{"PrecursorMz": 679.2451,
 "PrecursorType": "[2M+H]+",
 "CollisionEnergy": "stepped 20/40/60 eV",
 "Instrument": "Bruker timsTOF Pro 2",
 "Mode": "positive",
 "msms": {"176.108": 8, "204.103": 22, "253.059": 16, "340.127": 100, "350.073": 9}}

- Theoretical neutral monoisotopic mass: 339.1195
- Which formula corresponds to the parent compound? C16H16F3N3O2
- Which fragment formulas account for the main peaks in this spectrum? 340.127 C16H17F3N3O2+
- Name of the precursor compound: [1-(4-{[3-(trifluoromethyl)-1H-pyrazol-1-yl]methyl}benzoyl)azetidin-3-yl]methanol
- Identify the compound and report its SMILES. O=C(c1ccc(Cn2ccc(C(F)(F)F)n2)cc1)N1CC(CO)C1
